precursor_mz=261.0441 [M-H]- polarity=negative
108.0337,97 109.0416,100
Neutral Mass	262.0509
Candidate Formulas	C13H11ClN2O2 (+1.8 ppm), C19H6N2 (-6.6 ppm), C7H11F4N2O2P (+7.4 ppm); 38 CHNOPSFCl formulas within 10 ppm
Formula	C13H11ClN2O2
Fragments	109.0416 C5H5N2O-, 108.0337 C5H4N2O-
Groups	amide; benzene ring; pyridine; aryl chloride
Smiles	O=C(Cc1ccc(Cl)cc1)Nc1cnccc1O
Instrument	Bruker timsTOF Pro 2
Collision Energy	60 eV
Ccs	160.1
